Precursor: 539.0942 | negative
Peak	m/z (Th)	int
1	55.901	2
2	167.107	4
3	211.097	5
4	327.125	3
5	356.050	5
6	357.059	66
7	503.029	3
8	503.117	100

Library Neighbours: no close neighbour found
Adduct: [M+Cl]-
Candidate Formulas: C13H17F5N10O6 (-0.9 ppm), C22H23ClFN6O3P (+1.2 ppm), C24H24O12 (-3.9 ppm); 260 CHNOPSFCl formulas within 5 ppm
Formula: C24H24O12
Fragments: 503.117 C24H23O12-
Class: Phenylpropanoids and polyketides > Flavonoids > Flavonoid glycosides
Smiles: COc1cc(O)c2c(=O)c(OC3OC(C)C(O)C(O)C3O)c(-c3ccc(O)cc3)oc2c1OC(C)=O
Instrument: Orbitrap ID-X
Collision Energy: 20% (normalized)
